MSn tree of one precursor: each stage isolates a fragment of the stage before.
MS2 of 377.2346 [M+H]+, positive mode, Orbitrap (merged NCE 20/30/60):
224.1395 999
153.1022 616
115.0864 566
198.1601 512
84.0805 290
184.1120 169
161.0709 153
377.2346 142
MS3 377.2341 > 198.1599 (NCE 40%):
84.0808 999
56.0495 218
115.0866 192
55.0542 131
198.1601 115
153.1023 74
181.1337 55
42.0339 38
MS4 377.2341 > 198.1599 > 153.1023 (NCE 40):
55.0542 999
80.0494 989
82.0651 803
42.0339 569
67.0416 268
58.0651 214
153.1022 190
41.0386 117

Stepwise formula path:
C20H30FN4O2+ -(C10H10FNO)-> C10H20N3O+ -(C2H7N)-> C8H13N2O+
formula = C20H29FN4O2
smiles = N1(C2CCN(C(=O)NC(C)Cc3ccccc3F)CC2)CCN(CC)C1=O
